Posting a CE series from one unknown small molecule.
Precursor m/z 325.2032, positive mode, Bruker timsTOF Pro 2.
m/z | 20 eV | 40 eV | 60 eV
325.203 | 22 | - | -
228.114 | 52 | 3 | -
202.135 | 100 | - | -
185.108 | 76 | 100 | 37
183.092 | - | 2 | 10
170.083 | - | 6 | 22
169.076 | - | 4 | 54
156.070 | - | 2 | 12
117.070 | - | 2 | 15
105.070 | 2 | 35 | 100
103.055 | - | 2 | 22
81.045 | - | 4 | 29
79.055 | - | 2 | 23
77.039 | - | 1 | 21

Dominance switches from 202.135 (C12H16N3+) to 105.070 (C8H9+) across the collision energy range.
adduct	[M+H]+
fragments	228.114 C13H14N3O+; 202.135 C12H16N3+; 185.108 C12H13N2+; 169.076 C11H9N2+; 105.070 C8H9+; 103.055 C8H7+; 81.045 C4H5N2+; 79.055 C6H7+
formula	C19H24N4O
smiles	C#CC(NC(=O)NCc1nccn1CCc1ccccc1)C(C)C
